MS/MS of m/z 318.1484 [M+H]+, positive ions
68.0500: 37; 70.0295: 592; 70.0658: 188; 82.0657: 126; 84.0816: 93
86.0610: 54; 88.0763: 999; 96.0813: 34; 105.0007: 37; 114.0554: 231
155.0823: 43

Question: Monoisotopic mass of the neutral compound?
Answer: 317.1409
Question: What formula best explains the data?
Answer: C13H23N3O4S
Question: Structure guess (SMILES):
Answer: O=C(NC1CCCN(S(=O)(=O)C2CC2)C1)N1CCOCC1
Question: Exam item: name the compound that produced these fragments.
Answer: N-[(3R)-1-(cyclopropanesulfonyl)piperidin-3-yl]morpholine-4-carboxamide
Question: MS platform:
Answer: Bruker timsTOF Pro 2
Question: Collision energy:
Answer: 60 eV
Question: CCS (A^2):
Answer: 170.0
